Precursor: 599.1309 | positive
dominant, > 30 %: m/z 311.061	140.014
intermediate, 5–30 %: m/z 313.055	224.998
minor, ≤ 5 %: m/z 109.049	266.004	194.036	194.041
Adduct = [2M+Na]+
Formula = C10H16N4O2S2
Fragments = 140.014 C4H7NNaOS+
Groups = amide, thioether, morpholine
Smiles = CN(C)C(=O)CSc1nnc(N2CCOCC2)s1
Name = N,N-dimethyl-2-{[5-(morpholin-4-yl)-1,3,4-thiadiazol-2-yl]sulfanyl}acetamide
Instrument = Bruker timsTOF Pro 2
Collision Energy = 60 eV
Ccs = 233.1
